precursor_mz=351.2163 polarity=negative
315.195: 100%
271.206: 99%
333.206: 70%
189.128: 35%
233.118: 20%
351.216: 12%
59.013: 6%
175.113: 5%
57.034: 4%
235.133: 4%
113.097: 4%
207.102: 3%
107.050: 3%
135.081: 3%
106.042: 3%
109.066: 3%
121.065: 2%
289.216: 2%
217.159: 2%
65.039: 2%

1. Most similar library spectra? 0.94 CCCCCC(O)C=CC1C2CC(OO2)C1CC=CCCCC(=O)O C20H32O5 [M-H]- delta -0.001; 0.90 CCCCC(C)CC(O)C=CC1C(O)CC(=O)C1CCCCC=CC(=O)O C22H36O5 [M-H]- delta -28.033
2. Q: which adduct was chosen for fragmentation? [M-H]-
3. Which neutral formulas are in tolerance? C24H32S (+3.1 ppm), C16H28N6O3 (+3.7 ppm), C20H32O5 (-4.0 ppm), C16H36N2O2S2 (+5.0 ppm); 13 CHNOPSFCl formulas within 5 ppm
4. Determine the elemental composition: C20H32O5
5. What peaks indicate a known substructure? 59.013 = acetate or sugar cross-ring ion
6. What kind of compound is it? Lipids and lipid-like molecules > Fatty Acyls > Eicosanoids
7. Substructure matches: carboxylic acid, ketone, alcohol
8. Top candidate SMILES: CCCCCC(O)C=CC1C(O)CC(=O)C1CC=CCCCC(=O)O
9. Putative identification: Prostaglandin E2
10. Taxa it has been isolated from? Larix sibirica, Populus candicans, Populus balsamifera, Populus alba and others
11. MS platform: Orbitrap ID-X
12. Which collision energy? NCE 15/20/60 merged
